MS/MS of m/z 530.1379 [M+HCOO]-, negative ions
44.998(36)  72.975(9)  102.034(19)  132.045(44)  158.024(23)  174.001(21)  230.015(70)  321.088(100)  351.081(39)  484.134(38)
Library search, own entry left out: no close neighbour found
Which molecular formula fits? C27H23N3O4S
Assigned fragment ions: 351.081 C19H15N2O3S-, 132.045 C8H6NO-, 72.975 C2HOS-
Structure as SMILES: COc1cccc(Cn2c(SCC(=O)NCc3ccccc3)nc3c(oc4ccccc43)c2=O)c1
Instrument: Orbitrap ID-X
CE: merged NCE 15/20/60
